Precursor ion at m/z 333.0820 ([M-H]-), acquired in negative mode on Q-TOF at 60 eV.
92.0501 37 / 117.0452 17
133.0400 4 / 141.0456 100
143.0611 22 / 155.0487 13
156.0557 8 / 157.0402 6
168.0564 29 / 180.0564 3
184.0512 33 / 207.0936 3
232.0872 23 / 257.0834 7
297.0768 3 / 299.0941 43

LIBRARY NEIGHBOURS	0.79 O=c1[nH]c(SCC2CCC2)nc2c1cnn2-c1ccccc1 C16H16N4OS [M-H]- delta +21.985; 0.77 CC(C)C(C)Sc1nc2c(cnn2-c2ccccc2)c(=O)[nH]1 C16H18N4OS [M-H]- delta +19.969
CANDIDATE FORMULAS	C18H14N4OS (+1.3 ppm), C16H24Cl2OS (-9.6 ppm), C15H15ClF4N2 (+9.8 ppm); 91 CHNOPSFCl formulas within 10 ppm
FORMULA	C18H14N4OS
PRECURSOR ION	C18H13N4OS-
SMILES	O=c1[nH]c(SCc2ccccc2)nc2c1cnn2-c1ccccc1
